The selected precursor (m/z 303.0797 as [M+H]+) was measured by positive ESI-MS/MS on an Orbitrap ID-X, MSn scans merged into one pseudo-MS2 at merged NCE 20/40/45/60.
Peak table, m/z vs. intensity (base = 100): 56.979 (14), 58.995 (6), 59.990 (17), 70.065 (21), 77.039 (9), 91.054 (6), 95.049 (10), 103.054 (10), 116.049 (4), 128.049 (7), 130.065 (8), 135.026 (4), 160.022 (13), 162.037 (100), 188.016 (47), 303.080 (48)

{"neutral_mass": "302.0725", "candidate_formulas": "C15H14N2O3S (-0.3 ppm), C9H13F3N2O6 (-0.5 ppm), C13H16FO5P (+1.6 ppm); 31 CHNOPSFCl formulas within 5 ppm", "formula": "C15H14N2O3S", "fragments": "188.016 C10H6NOS+, 162.037 C9H8NS+, 160.022 C9H6NS+, 77.039 C6H5+, 70.065 C4H8N+", "smiles": "O=C(O)C1CCN(C(=O)c2cc(-c3ccccc3)ns2)C1", "name": "1-(3-phenyl-1,2-thiazole-5-carbonyl)pyrrolidine-3-carboxylic acid"}
